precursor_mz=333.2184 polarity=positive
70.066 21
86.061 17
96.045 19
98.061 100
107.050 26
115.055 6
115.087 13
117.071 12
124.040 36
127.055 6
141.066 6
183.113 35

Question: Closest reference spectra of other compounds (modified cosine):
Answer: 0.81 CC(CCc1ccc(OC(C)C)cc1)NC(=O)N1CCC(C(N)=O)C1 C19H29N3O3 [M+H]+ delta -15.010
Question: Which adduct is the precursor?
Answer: [M+H]+
Question: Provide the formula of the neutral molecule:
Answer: C19H28N2O3
Question: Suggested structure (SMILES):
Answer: CC(C)(C)c1ccc(OCCCC(=O)N2CCC(C(N)=O)C2)cc1
Question: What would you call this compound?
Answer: 1-[4-(4-tert-butylphenoxy)butanoyl]pyrrolidine-3-carboxamide
Question: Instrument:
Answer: Bruker timsTOF Pro 2
Question: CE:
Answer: 60 eV
Question: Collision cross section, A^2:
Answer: 193.5
